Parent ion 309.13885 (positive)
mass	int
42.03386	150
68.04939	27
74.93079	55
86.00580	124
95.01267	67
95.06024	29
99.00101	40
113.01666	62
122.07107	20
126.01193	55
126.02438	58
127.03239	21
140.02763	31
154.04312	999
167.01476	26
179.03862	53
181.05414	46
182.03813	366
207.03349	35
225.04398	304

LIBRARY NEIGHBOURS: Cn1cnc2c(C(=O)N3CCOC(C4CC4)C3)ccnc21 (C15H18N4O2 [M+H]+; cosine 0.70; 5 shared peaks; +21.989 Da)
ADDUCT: [M+H]+
FORMULA: C14H20N4O2S
SMILES: Cn1c(=O)n(CCCCCC)c(=O)c2c1nc1n2CCS1
NAME: 3-hexyl-1-methyl-6,7-dihydro[1,3]thiazolo[2,3-f]purine-2,4(1H,3H)-dione
INSTRUMENT: Orbitrap ID-X
COLLISION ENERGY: NCE 60%
